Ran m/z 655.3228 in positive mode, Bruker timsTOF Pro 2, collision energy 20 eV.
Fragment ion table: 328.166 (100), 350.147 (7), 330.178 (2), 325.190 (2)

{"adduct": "[2M+H]+", "formula": "C18H21N3O3", "fragments": "328.166 C18H22N3O3+", "rdbe": "10"}
